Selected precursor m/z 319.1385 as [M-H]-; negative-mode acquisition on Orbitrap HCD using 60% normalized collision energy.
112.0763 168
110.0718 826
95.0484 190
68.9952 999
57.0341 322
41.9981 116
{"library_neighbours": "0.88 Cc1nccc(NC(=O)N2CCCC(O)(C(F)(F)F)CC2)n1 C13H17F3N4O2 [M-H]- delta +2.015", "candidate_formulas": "C13H19F3N4O2 (-0.7 ppm), C16H18F2N4O (+2.8 ppm), C16H26F2S2 (+4.3 ppm), C8H22F2N6O3S (+4.9 ppm); 17 CHNOPSFCl formulas within 5 ppm", "formula": "C13H19F3N4O2", "precursor_ion": "C13H18F3N4O2-", "fragments": "112.0763 C6H10NO-; 110.0718 C5H8N3-; 95.0484 C4H5N3-; 68.9952 CF3-; 57.0341 C3H5O-; 41.9981 CNO-", "groups": "alcohol; urea; pyrazole; trifluoromethyl", "name": "N-(1,3-dimethyl-1H-pyrazol-5-yl)-4-hydroxy-4-(trifluoromethyl)azepane-1-carboxamide", "smiles": "Cc1cc(NC(=O)N2CCCC(O)(C(F)(F)F)CC2)n(C)n1"}
